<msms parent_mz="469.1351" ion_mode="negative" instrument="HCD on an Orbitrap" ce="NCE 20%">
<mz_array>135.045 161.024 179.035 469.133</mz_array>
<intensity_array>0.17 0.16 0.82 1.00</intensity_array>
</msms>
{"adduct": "[M-H]-", "candidate_formulas": "C21H26O12 (-0.1 ppm), C13H27ClF4N8S2 (-0.2 ppm), C20H24F2N4O5S (-2.5 ppm); 178 CHNOPSFCl formulas within 5 ppm", "formula": "C21H26O12", "fragments": "179.035 C9H7O4-; 161.024 C9H5O3-; 135.045 C8H7O2-", "groups": "ester; phenol; alcohol; glycoside; benzene ring", "smiles": "O=C(C=Cc1ccc(O)c(O)c1)OC1C(O)C=CC(OC2OC(CO)C(O)C(O)C2O)C1O"}
